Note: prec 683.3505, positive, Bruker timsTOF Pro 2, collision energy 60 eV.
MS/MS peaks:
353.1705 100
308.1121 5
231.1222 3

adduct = [2M+Na]+
formula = C16H22N6O2
fragments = 353.1705 C16H22N6NaO2+; 308.1121 C14H15N5NaO2+; 231.1222 C10H16N4NaO+
smiles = CN(C)c1nc(O)cc(C2CCN(C(=O)Cc3ccn(C)n3)C2)n1
